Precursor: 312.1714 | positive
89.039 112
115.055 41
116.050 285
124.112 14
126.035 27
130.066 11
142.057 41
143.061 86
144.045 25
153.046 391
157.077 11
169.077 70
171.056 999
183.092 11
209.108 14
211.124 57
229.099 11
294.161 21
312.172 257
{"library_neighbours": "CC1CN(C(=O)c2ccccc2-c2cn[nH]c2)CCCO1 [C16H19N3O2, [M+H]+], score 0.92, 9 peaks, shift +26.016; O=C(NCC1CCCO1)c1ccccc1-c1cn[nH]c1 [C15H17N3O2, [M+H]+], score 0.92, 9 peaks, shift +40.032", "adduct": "[M+H]+", "neutral_mass": "311.1634", "candidate_formulas": "C15H22FN3O3 (-1.3 ppm), C18H21N3O2 (+2.4 ppm), C16H26NO3P (-2.9 ppm), C13H27FNO4P (-6.6 ppm), C12H26ClN3O4 (+9.4 ppm); 24 CHNOPSFCl formulas within 10 ppm", "formula": "C18H21N3O2", "rdbe": "10", "groups": "amide, benzene ring, morpholine, pyrazole", "smiles": "CC1CN(C(=O)c2ccccc2-c2cn[nH]c2)CC(C2CC2)O1", "instrument": "Bruker timsTOF Pro 2", "collision_energy": "20/40/60 eV combined", "ccs": "173.3"}
